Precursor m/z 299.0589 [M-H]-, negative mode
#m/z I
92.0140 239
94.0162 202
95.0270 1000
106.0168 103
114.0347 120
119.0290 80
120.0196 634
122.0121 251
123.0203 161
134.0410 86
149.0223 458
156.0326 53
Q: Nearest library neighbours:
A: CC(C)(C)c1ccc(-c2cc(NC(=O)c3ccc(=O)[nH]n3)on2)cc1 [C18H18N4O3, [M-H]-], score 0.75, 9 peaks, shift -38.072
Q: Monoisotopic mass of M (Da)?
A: 300.0659
Q: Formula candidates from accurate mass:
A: C15H13N2O3P (-0.7 ppm), C14H9FN4O3 (+1.0 ppm), C15H18Cl2O2 (-7.4 ppm); 54 CHNOPSFCl formulas within 10 ppm
Q: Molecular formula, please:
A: C14H9FN4O3
Q: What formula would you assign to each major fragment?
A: 156.0326 C9H4N2O-, 134.0410 C8H5FN-, 123.0203 C5H3N2O2-, 122.0121 C5H2N2O2-, 120.0196 C5H2N3O-, 114.0347 C8H4N-, 106.0168 C5H2N2O-, 94.0162 C4H2N2O-
Q: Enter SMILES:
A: O=C(Nc1cc(-c2ccccc2F)no1)c1ccc(=O)[nH]n1
Q: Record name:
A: N-[3-(2-fluorophenyl)-1,2-oxazol-5-yl]-6-oxo-1,6-dihydropyridazine-3-carboxamide
Q: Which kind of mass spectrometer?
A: Bruker timsTOF Pro 2
Q: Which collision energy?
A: 60 eV
Q: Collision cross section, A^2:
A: 168.9
